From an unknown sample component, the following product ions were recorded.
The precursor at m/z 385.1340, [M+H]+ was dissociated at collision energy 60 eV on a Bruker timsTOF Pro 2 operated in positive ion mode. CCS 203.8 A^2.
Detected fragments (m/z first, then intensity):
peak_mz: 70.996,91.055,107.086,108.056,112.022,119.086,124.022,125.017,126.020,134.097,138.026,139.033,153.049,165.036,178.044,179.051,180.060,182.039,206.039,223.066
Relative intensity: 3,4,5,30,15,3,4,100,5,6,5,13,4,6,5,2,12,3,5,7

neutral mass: 384.1256
precursor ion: C19H21N4O3S+
fragments: 223.066 C9H11N4OS+, 206.039 C9H8N3OS+, 180.060 C8H10N3S+, 178.044 C8H8N3S+, 134.097 C9H12N+, 125.017 C5H5N2S+, 107.086 C8H11+, 91.055 C7H7+
diagnostic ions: 91.055 = benzyl/tropylium
formula: C19H20N4O3S
smiles: Cc1cc(C)cc(C(NC(=O)c2sc(-c3cnn(C)c3)nc2C)C(=O)O)c1
